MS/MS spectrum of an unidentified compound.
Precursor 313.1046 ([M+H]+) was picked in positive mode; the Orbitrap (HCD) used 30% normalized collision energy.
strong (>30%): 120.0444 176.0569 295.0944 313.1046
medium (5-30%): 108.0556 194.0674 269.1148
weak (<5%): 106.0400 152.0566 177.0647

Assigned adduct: [M+H]+. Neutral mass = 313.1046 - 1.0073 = 312.0973 Da.
5 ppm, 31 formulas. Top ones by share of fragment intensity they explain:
C14H12N6O3 +0.8 ppm, 100%
C11H13FN6O4 -2.9 ppm, 100%
C10H16F3N4O2P +3.3 ppm, 100%
Tie-break: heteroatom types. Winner C14H12N6O3 (+0.8 ppm, RDBE 12); runner-up C11H13FN6O4 needs more element kinds.
With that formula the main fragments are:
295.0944 C14H11N6O2+, loss of water (H2O)
269.1148 C13H13N6O+, loss of carbon dioxide (CO2)
176.0569 C7H6N5O+, loss of C7H7NO2
120.0444 C7H6NO+, loss of C7H7N5O2
Annotation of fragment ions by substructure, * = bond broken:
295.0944 *C(=O)c1ccc(NCc2cnc3[nH]c(N)nc(=O)c3n2)cc1
269.1148 *c1ccc(NCc2cnc3[nH]c(N)nc(=O)c3n2)cc1
176.0569 *Cc1cnc2[nH]c(N)nc(=O)c2n1
120.0444 *Nc1ccc(C(*)=O)cc1
Correct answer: Nc1nc(=O)c2nc(CNc3ccc(C(=O)O)cc3)cnc2[nH]1 with formula C14H12N6O3
